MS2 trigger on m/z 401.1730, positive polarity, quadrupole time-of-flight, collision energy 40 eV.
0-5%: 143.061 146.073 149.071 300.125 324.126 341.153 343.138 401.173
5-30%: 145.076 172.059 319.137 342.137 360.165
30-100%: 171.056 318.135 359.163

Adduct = [M+H]+
Neutral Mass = 400.1648
Precursor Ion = C22H21N6O2+
Fragments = 359.163 C20H19N6O+, 342.137 C20H16N5O+, 171.056 C10H7N2O+, 145.076 C9H9N2+, 143.061 C9H7N2+
Neutral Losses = C2H2O (ketene) to 359.163
Formula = C22H20N6O2
Rdbe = 16
Groups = amide, benzene ring, pyrazole
Smiles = CC(=O)Nc1cc(C)nn1-c1ccc(NC(=O)c2ccc(-n3cccn3)cc2)cc1
